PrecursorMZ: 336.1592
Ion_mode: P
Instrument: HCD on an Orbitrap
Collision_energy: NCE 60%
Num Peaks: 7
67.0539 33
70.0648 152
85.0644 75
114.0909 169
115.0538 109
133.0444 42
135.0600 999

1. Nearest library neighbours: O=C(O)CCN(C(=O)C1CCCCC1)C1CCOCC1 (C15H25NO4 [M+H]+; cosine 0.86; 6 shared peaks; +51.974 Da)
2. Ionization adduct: [M+H]+
3. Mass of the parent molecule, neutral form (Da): 335.1533
4. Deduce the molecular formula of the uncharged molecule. C18H22FNO4
5. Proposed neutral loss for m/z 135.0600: C9H15NO4
6. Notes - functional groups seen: carboxylic acid; amide; benzene ring; aryl fluoride
7. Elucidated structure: O=C(O)CCN(CC1CCCO1)C(=O)C1CCc2cc(F)ccc21
